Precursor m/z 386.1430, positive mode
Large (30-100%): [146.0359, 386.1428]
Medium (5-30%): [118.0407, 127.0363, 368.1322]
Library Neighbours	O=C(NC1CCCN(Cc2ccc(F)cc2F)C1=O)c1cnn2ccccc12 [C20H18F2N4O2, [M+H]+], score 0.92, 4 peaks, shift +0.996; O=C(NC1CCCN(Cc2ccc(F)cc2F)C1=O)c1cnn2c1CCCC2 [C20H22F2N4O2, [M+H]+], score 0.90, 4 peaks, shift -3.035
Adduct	[M+H]+
Neutral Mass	385.1350
Candidate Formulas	C22H19N5S (-1.0 ppm), C19H17F2N5O2 (+1.8 ppm), C11H21F6N5OS (-3.6 ppm); 111 CHNOPSFCl formulas within 10 ppm
Formula	C19H17F2N5O2
Rdbe	13
Groups	amide; lactam; benzene ring; pyrazole; pyrimidine; aryl fluoride
Smiles	c1(C(=O)NC2CCCN(Cc3ccc(F)cc3F)C2=O)cnn2cccnc12
Instrument	Bruker timsTOF Pro 2
Collision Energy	stepped 20/40/60 eV
Ccs	187.3
